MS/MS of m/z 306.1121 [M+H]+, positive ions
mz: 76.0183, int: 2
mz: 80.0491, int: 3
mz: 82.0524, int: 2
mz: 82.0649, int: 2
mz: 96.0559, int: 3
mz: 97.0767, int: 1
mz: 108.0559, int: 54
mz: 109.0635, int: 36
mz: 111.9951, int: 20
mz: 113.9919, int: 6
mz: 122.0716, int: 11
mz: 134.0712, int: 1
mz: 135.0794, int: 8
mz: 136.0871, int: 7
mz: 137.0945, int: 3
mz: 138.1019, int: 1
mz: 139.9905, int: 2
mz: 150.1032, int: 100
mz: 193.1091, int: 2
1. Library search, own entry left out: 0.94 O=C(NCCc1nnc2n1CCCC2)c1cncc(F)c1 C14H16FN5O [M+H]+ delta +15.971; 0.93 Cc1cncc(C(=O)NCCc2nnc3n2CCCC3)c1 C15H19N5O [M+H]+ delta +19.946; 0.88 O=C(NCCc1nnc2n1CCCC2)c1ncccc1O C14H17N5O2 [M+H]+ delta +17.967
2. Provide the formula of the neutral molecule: C14H16ClN5O
3. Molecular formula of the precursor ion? C14H17ClN5O+
4. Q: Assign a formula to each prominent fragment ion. 150.1032 C8H12N3+; 111.9951 C5H3ClN+; 108.0559 C5H6N3+
5. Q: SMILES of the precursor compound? n12c(nnc1CCNC(=O)c1ccc(Cl)cn1)CCCC2
6. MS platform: Bruker timsTOF Pro 2
7. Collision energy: 60 eV
8. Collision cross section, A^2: 171.9
